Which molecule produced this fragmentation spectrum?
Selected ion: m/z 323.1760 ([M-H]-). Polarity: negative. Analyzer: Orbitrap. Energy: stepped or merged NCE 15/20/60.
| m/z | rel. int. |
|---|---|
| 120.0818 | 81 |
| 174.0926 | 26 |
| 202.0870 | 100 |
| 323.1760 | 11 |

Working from [M-H]-: M = 323.1760 + 1.0073 = 324.1833 Da.
Formula: C20H24N2O2, -1.5 ppm, RDBE 10 (one of 13 candidates at 5 ppm).
Fragments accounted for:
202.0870 C12H12NO2-, loss of C8H11N
174.0926 C11H12NO-, loss of C9H11NO
120.0818 C8H10N-, loss of C12H13NO2
Pretty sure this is Cc1cc(C)cc(NC(=O)CCC(=O)Nc2cc(C)cc(C)c2)c1 - formula checks out as C20H24N2O2.
